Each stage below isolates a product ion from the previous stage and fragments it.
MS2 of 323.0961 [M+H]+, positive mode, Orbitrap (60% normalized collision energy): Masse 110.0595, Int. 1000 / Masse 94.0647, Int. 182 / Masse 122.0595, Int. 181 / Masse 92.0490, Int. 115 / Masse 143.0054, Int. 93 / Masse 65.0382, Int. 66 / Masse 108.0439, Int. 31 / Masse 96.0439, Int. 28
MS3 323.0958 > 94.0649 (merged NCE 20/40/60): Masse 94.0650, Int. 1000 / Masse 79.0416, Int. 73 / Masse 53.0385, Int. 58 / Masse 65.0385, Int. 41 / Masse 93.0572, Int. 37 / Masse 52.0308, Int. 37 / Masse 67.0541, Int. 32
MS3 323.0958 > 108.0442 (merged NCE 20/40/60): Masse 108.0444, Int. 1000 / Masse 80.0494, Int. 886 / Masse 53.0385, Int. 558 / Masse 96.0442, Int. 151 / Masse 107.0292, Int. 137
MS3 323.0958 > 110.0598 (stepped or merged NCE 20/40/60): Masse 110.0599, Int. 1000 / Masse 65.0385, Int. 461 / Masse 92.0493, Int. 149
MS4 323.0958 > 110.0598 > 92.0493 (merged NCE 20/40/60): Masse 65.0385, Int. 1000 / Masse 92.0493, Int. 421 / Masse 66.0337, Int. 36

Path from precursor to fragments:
C16H17ClFN2O2+ -(C10H9ClFNO2)-> C6H8N+
C16H17ClFN2O2+ -(C10H11ClFNO)-> C6H6NO+
C16H17ClFN2O2+ -(C10H9ClFNO)-> C6H8NO+ -(H2O)-> C6H6N+
FORMULA	C16H16ClFN2O2
SMILES	COc1ncccc1CN(C)C(=O)Cc1c(F)cccc1Cl
NAME	2-(2-CHLORO-6-FLUOROPHENYL)-N-[(2-METHOXYPYRIDIN-3-YL)METHYL]-N-METHYLACETAMIDE
